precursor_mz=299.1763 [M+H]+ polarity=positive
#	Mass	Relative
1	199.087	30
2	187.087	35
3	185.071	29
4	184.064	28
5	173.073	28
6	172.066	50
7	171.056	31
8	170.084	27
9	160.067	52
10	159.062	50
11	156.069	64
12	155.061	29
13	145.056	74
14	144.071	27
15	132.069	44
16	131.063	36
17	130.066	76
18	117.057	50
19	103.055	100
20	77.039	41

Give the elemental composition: C18H22N2O2. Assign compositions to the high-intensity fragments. 156.069 C10H8N2+, 130.066 C9H8N+, 103.055 C8H7+. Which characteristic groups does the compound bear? alcohol, methoxy, benzene ring, pyridine, piperidine. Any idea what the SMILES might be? COc1cccc2c(N3CCC(C4(O)CC4)CC3)nccc12. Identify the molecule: 1-[1-(5-methoxyisoquinolin-1-yl)piperidin-4-yl]cyclopropan-1-ol. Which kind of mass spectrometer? Bruker timsTOF Pro 2. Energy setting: 60 eV. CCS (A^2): 172.8.
